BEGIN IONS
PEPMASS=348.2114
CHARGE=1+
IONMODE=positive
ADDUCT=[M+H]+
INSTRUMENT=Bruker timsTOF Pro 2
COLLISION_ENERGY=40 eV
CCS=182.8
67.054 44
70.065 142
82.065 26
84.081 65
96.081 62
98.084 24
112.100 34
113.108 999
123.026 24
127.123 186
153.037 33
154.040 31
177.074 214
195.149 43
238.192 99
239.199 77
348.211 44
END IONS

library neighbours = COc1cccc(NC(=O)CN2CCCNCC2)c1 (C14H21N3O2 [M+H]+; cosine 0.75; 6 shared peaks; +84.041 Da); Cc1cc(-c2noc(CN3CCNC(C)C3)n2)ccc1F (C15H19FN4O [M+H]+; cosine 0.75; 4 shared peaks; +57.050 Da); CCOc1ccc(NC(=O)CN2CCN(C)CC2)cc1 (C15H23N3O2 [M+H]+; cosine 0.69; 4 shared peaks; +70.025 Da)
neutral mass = 347.2031
candidate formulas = C18H34ClNOS (-2.4 ppm), C19H29N3OS (+2.9 ppm), C18H31ClFNO2 (+4.0 ppm), C11H28ClF2N7O (+8.4 ppm); 27 CHNOPSFCl formulas within 10 ppm
formula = C19H29N3OS
smiles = CN1CCN(C)C(CNC(=O)C2(Sc3ccccc3)CCCC2)C1
